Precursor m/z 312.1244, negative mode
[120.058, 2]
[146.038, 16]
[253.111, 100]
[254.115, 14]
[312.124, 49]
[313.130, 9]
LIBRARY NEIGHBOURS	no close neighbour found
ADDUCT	[M-H]-
FORMULA	C18H19NO4
FRAGMENTS	253.111 C16H15NO2-; 146.038 C9H6O2-
GROUPS	carboxylic acid, amide, methoxy, benzene ring
SMILES	c1cc(CNC(=O)Cc2cc(C)ccc2OC)ccc1C(=O)O
INSTRUMENT	Bruker timsTOF Pro 2
COLLISION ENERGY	stepped 20/40/60 eV
CCS	180.7
